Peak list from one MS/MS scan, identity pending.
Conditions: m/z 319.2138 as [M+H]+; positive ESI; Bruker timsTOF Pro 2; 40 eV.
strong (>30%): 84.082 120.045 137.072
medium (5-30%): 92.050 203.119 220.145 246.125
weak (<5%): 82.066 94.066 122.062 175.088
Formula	C17H26N4O2
Smiles	O=C(NC(C)(C)C)N1CCC(NC(=O)c2cncc(C)c2)CC1
